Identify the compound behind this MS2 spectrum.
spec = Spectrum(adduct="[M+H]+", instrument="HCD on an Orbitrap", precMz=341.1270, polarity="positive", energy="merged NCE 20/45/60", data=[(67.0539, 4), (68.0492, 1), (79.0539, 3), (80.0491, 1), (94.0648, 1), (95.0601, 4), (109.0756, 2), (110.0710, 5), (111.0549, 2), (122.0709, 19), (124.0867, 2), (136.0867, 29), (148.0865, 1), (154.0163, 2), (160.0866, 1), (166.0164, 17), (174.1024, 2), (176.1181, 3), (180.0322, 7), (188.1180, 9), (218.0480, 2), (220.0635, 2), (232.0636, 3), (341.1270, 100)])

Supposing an [M+H]+ ion, M works out to 341.1270 - 1.0073 = 340.1197 Da.
Considering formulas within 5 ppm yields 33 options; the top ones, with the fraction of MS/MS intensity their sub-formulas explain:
C17H17ClN6 -1.8 ppm, 98%
C14H20N4O4S -2.4 ppm, 100%
C12H14F2N8O2 -3.1 ppm, 100%
Rather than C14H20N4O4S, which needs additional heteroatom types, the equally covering C17H17ClN6 is selected (-1.8 ppm, RDBE 12).
Annotated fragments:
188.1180 C11H14N3+, loss of C6H4ClN3
180.0322 C8H7ClN3+, loss of C9H11N3
166.0164 C7H5ClN3+, loss of C10H13N3
136.0867 C7H10N3+, loss of C10H8ClN3
122.0709 C6H8N3+, loss of C11H10ClN3
110.0710 C5H8N3+, loss of C12H10ClN3
95.0601 C5H7N2+, loss of C12H11ClN4
79.0539 C6H7+, loss of C11H11ClN6
67.0539 C5H7+, loss of C12H11ClN6
Here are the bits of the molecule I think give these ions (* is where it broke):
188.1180 *CC1CN(c2nccc(C)n2)CC1C*
180.0322 *CN(C*)c1ncc(C#N)cc1Cl
136.0867 *CN(C*)c1nccc(C)n1
110.0710 *N(*)c1nccc(C)n1
In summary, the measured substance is c1(C)ccnc(N2CC3CN(c4ncc(C#N)cc4Cl)CC3C2)n1, of composition C17H17ClN6.
Note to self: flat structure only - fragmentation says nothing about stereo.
